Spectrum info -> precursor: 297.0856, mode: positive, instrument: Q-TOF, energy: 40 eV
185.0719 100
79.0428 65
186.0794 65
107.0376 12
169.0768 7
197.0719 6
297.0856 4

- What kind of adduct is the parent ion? [M+H]+
- Exact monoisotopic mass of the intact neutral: 296.0773
- Formula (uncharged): C14H11F3N2O2
- What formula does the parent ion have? C14H12F3N2O2+
- Top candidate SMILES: O=C(Nc1ccccc1OCC(F)(F)F)c1ccncc1
